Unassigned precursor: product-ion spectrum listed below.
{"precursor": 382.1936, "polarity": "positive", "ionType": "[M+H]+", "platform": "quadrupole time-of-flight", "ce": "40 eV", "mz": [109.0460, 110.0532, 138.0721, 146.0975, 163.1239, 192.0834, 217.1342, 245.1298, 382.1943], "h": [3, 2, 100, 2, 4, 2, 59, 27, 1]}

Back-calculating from [M+H]+, 382.1936 - 1.0073 yields a neutral mass of 381.1863 Da.
Note: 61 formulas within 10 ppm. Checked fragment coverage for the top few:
C19H25F2N3O3 -0.2 ppm, 100%
C17H27F4N3S +0.4 ppm, 100%
C15H24FN9S +1.0 ppm, 100%
C22H24FN3O2 +2.8 ppm, 100%
C16H26F3N3O4 -3.2 ppm, 100%
Coverage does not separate C22H24FN3O2 from C19H25F2N3O3; the formula is C22H24FN3O2 (+2.8 ppm, RDBE 12).
Identify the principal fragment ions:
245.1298 C14H17N2O2+, loss of C8H8FN
138.0721 C8H9FN+, loss of C14H16N2O2
Substructure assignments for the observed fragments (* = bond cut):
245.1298 *C(=O)CC(*)C(=O)N1CCC(c2ccncc2)CC1
138.0721 *CN(*)c1ccc(F)c(C)c1
Verdict: 1-(4-fluoro-3-methylphenyl)-4-[4-(pyridin-4-yl)piperidine-1-carbonyl]pyrrolidin-2-one, formula C22H24FN3O2, SMILES Cc1cc(N2CC(C(=O)N3CCC(c4ccncc4)CC3)CC2=O)ccc1F.
Stereochemical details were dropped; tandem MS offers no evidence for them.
